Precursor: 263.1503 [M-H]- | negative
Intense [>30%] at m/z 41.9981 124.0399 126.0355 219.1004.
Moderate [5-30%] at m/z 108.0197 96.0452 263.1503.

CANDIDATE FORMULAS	C8H21ClN8 (-0.7 ppm), C12H24O6 (+1.1 ppm), C13H28OS2 (-2.2 ppm), C13H20N4O2 (-4.0 ppm)
FORMULA	C13H20N4O2
FRAGMENTS	219.1004 C11H13N3O2-; 124.0399 C6H6NO2-; 108.0197 C4H2N3O-; 96.0452 C5H6NO-; 41.9981 CNO-
DIAGNOSTIC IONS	41.9981 = cyanate
SMILES	CC(C)Cn1cc(NC(=O)C2CCNC(=O)C2)cn1
INSTRUMENT	Orbitrap ID-X
COLLISION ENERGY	NCE 45%
